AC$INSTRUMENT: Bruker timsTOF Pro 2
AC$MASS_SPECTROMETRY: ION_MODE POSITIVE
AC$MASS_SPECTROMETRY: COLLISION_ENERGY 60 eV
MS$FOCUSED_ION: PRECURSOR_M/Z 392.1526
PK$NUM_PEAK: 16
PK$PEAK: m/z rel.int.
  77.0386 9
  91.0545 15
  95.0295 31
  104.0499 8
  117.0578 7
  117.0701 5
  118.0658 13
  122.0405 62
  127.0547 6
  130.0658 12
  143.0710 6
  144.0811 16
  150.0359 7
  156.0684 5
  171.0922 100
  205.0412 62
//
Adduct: [M+H]+
Formula: C21H18FN5O2
Smiles: O=C(NCCc1ccn(-c2ccccc2)n1)c1nn(-c2ccc(F)cc2)cc1O
Name: 1-(4-fluorophenyl)-4-hydroxy-N-[2-(1-phenyl-1H-pyrazol-3-yl)ethyl]-1H-pyrazole-3-carboxamide
